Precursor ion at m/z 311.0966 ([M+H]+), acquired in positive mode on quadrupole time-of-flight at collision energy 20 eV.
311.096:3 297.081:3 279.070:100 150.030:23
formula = C10H13F3N4O4
smiles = COC(=O)c1cc(NC(=O)NCC(O)C(F)(F)F)n(C)n1
